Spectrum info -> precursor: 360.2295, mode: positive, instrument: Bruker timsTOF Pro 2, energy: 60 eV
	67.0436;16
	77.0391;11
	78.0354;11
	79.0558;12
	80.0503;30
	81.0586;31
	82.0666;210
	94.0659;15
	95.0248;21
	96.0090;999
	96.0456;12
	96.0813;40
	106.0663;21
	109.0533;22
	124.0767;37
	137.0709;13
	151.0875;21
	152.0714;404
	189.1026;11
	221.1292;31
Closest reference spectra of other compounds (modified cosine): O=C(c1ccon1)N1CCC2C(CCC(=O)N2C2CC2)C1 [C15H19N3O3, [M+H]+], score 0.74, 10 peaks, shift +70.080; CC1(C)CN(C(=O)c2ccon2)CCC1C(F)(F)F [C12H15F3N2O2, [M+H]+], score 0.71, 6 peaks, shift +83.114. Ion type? [M+H]+. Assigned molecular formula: C20H29N3O3. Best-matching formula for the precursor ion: C20H30N3O3+. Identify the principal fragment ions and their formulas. 152.0714 C8H10NO2+; 96.0090 C4H2NO2+; 82.0666 C5H8N+. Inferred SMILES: CC(C)(C)c1nc(C(=O)N2CC3(CN(C(=O)CC4CC4(C)C)C3)C2)co1.
